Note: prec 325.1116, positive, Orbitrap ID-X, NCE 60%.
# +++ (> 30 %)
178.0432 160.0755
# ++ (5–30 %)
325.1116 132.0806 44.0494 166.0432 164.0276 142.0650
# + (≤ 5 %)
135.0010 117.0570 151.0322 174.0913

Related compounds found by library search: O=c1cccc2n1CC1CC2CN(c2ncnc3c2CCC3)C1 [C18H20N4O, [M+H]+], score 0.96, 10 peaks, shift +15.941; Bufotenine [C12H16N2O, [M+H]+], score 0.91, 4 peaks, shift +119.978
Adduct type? [M+H]+
What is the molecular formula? C17H16N4OS
Deduced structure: O=c1cccc2n1CC1CC2CN(c2ncnc3ccsc23)C1
